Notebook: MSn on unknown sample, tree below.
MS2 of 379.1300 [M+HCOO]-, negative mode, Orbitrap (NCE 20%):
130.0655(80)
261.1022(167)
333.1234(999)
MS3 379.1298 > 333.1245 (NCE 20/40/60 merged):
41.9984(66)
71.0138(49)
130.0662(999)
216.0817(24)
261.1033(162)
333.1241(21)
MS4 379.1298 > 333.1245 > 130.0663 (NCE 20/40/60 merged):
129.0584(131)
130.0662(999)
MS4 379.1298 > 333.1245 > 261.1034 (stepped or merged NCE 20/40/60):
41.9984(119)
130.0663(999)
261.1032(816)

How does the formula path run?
C21H19N2O5- -(CH2O2)-> C20H17N2O3- -(C11H9NO3)-> C9H8N-
C21H19N2O5- -(CH2O2)-> C20H17N2O3- -(C3H4O2)-> C17H13N2O-
Assigned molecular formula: C20H18N2O3. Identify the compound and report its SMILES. Cc1[nH]c2ccccc2c1C1c2ccccc2C(=O)N1CCC(=O)O.
